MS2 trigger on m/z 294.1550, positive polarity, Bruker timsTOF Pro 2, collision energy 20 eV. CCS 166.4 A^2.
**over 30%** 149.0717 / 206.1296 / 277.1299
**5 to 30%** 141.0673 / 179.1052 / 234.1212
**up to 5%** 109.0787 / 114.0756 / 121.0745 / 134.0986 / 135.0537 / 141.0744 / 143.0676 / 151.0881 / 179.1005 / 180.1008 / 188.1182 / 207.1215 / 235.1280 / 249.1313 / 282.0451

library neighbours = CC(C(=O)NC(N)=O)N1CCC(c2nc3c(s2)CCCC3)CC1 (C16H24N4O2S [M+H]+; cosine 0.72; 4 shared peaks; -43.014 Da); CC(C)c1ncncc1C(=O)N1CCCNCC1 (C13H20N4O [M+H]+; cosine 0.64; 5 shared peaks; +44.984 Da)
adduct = [M+H]+
candidate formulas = C12H23NO7 (+0.9 ppm), C13H19N5O3 (-3.6 ppm), C10H20FN5O4 (-7.5 ppm), C14H17F2N5 (+8.6 ppm); 15 CHNOPSFCl formulas within 10 ppm
formula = C13H19N5O3
fragments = 235.1280 C12H17N3O2+, 234.1212 C12H16N3O2+, 188.1182 C11H14N3+, 141.0744 C5H9N4O+
smiles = O=C(N)NC(=O)C(C)N(C)CC(=O)Nc1cccc(C)n1
